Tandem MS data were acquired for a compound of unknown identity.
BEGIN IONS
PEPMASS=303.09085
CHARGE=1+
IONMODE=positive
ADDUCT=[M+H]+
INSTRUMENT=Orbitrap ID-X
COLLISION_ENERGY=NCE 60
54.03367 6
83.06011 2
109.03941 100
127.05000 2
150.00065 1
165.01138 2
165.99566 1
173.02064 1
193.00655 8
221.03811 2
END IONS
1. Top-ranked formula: C14H14N4O2S
2. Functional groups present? amide; benzene ring; pyrazole; thiazole
3. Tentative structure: CCOc1ccc2nc(NC(=O)c3ccnn3C)sc2c1
